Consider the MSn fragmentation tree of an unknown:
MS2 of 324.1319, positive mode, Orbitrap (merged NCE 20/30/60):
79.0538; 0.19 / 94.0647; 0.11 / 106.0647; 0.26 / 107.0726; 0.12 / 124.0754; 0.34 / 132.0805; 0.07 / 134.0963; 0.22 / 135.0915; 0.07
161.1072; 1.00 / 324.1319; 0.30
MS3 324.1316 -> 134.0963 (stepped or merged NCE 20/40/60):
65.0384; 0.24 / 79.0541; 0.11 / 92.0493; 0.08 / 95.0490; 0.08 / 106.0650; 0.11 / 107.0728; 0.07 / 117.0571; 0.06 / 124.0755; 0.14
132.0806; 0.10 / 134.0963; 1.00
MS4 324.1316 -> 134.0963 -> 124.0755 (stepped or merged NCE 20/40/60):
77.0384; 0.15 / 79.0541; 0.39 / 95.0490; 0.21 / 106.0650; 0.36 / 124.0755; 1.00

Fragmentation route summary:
C16H17F3N3O+ -(C7H5F3N2O)-> C9H12N+
How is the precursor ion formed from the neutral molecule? [M+H]+
Which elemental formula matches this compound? C16H16F3N3O
Write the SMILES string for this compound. Cc1cccc(CN2CC(Oc3ccnc(C(F)(F)F)c3)C2)n1
